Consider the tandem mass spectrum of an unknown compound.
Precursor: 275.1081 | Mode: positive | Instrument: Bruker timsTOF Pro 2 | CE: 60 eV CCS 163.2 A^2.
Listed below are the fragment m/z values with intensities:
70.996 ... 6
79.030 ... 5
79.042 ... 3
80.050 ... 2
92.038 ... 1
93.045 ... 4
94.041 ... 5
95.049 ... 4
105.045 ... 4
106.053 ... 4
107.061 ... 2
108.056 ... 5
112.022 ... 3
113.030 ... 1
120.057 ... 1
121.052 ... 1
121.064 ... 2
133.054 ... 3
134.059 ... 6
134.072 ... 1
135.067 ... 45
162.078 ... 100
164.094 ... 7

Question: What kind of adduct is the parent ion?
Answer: [M+H]+
Question: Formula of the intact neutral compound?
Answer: C12H14N6S
Question: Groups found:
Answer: aniline nitrogen; thiazole
Question: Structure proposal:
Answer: c1(C)nc(CN(C)c2ccc3nc(C)nn3n2)cs1
